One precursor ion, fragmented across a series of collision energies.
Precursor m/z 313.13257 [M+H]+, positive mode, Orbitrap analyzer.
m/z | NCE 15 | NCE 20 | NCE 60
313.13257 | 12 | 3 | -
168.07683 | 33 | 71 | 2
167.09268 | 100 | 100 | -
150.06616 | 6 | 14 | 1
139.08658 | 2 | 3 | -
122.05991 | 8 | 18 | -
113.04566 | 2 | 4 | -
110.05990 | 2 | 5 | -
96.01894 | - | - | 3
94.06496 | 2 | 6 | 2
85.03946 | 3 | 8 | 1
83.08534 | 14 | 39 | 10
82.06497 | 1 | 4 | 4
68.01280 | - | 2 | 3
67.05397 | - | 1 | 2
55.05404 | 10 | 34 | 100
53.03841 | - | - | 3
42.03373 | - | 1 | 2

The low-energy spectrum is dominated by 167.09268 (C7H11N4O+), the high-energy spectrum by 55.05404 (C4H7+).
{"formula": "C13H20N4O3S", "smiles": "O=C(NS(=O)(=O)C1CCCCC1)c1cn(CC2CC2)nn1"}
